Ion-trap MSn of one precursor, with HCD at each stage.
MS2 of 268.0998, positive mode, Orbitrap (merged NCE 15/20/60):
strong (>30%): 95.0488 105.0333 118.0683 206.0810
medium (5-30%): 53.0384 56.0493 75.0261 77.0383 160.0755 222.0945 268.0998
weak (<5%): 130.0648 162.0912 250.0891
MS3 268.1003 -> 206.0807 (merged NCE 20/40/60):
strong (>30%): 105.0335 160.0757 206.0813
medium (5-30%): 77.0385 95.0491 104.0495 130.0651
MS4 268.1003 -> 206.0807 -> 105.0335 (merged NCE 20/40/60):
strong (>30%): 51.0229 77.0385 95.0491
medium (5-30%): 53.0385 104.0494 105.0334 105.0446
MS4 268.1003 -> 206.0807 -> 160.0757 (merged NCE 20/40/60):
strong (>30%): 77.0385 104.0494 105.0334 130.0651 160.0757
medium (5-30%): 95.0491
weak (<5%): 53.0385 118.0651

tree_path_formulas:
C13H18NO3S+ -(C2H6S)-> C11H12NO3+ -(C4H7NO2)-> C7H5O+
C13H18NO3S+ -(C2H6S)-> C11H12NO3+ -(CH2O2)-> C10H10NO+
ADDUCT: [M+H]+
FORMULA: C13H17NO3S
SMILES: CCSCCC(NC(=O)c1ccccc1)C(=O)O
